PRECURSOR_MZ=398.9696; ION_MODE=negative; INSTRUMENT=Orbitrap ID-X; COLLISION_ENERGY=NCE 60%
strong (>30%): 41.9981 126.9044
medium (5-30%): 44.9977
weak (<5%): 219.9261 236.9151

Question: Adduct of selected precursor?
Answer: [M+HCOO]-
Question: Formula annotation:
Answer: C9H11IN2O5
Question: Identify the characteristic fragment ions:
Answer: 126.9044 = iodide; 41.9981 = cyanate
Question: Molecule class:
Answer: Pyrimidine 2-deoxyribonucleosides
Question: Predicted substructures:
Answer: alcohol, pyrimidine
Question: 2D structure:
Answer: O=c1[nH]c(=O)n(C2CC(O)C(CO)O2)cc1I
Question: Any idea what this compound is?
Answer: idoxuridine
